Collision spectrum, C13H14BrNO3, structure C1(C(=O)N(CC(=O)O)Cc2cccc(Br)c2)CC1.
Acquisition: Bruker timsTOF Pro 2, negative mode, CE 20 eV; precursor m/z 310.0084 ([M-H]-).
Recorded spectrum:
strong (>30%): 78.9195 [Br-] 168.9656 [C7H6Br-] 310.0095 [C13H13BrNO3-]
medium (5-30%): 223.9706 [C9H7BrNO-]
weak (<5%): 266.0201 [C12H13BrNO-]
